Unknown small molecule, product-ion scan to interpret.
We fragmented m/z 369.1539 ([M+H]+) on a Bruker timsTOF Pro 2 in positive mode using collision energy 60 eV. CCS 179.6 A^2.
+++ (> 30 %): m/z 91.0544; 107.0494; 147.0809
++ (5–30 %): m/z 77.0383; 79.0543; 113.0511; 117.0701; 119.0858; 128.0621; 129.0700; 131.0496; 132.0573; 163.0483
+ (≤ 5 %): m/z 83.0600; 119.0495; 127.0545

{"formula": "C17H19F3N4O2", "smiles": "C1COc2ccccc2C(NC(=O)NC(c2cnn(C)c2)C(F)(F)F)C1"}
